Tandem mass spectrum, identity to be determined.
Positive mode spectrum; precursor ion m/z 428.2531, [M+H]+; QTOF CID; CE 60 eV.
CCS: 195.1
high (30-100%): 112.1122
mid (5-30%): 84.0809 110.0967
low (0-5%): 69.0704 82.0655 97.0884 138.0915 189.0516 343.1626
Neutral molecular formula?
C22H32F3N3O2
Structure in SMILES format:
CCN1CCC(N2CCC(C(=O)NCCc3ccc(OC(F)(F)F)cc3)CC2)CC1
